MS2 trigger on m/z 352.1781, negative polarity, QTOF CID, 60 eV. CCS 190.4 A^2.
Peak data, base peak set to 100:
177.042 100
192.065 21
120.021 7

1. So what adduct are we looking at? [M-H]-
2. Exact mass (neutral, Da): 353.1852
3. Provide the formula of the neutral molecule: C19H23N5O2
4. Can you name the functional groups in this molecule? tertiary amine; benzene ring; imidazole; pyrimidine
5. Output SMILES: Cn1c(=O)c2nc(CN3CCCc4ccccc4CC3)[nH]c2n(C)c1=O
